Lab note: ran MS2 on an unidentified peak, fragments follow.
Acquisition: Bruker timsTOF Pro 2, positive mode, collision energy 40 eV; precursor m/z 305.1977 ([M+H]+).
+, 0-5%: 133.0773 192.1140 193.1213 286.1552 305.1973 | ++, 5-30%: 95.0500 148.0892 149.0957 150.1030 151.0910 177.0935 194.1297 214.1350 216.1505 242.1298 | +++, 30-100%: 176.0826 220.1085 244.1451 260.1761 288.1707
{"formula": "C16H24N4O2", "name": "1-amino-N-[2-methyl-6-(morpholin-4-yl)pyridin-3-yl]cyclopentane-1-carboxamide", "smiles": "Cc1nc(N2CCOCC2)ccc1NC(=O)C1(N)CCCC1"}
